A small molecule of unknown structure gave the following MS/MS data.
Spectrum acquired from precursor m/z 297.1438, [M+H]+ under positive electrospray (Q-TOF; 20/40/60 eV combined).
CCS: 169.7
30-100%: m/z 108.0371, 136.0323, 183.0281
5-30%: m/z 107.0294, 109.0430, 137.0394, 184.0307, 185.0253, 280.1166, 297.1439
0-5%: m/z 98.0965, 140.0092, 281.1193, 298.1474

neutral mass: 296.1359
precursor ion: C15H22FN2OS+
fragments: 280.1166 C15H19FNOS+, 183.0281 C9H8FOS+, 136.0323 C8H5FO+, 108.0371 C7H5F+, 107.0294 C7H4F+
neutral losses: H3N (ammonia) to 280.1166
formula: C15H21FN2OS
rdbe: 6
groups: amide; primary amine; thioether; benzene ring; piperidine; aryl fluoride
name: 1-{4-fluoro-3-[(methylsulfanyl)methyl]benzoyl}-2-methylpiperidin-4-amine
smiles: CSCc1cc(C(=O)N2CCC(N)CC2C)ccc1F
